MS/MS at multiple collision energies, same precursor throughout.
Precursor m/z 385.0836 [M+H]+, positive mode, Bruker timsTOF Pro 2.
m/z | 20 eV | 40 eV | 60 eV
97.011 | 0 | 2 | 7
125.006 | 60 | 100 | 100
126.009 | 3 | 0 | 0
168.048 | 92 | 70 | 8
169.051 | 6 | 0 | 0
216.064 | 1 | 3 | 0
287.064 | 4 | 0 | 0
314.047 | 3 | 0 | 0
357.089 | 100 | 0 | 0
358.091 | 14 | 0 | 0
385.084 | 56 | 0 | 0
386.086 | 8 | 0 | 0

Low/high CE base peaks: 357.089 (C16H16F3N2O2S+) / 125.006 (C6H5OS+).
FRAGMENTS	357.089 C16H16F3N2O2S+; 168.048 C8H10NOS+; 125.006 C6H5OS+
FORMULA	C17H15F3N2O3S
SMILES	Cc1ccc(C(=O)N2CCNC(=O)C2c2ccc(OC(F)(F)F)cc2)s1
